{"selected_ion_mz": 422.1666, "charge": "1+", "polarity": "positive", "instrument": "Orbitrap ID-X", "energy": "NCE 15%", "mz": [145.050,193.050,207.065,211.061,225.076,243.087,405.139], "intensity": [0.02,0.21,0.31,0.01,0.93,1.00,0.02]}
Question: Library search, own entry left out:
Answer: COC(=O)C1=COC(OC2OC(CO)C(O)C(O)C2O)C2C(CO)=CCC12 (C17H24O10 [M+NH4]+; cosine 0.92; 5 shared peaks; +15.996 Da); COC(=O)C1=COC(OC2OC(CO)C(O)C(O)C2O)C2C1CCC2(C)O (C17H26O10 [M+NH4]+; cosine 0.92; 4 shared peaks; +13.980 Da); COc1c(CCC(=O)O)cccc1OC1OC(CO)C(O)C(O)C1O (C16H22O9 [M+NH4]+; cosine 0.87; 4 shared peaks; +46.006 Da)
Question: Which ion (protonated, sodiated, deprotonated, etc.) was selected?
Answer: [M+NH4]+
Question: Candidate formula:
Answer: C17H24O11
Question: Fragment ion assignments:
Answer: 243.087 C11H15O6+, 225.076 C11H13O5+, 207.065 C11H11O4+, 193.050 C10H9O4+
Question: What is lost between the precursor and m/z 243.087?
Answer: C6H13NO5
Question: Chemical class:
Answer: Terpene glycosides
Question: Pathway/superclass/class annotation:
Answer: Terpenoids / Monoterpenoids
Question: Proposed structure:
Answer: COC(=O)C1=COC(OC2OC(CO)C(O)C(O)C2O)C2C(C)CC(=O)C12O
Question: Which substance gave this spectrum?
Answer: Hastatoside
Question: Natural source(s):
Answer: Verbena officinalis, Penstemon secundiflorus, Verbena hastata, Penstemon nitidus and others
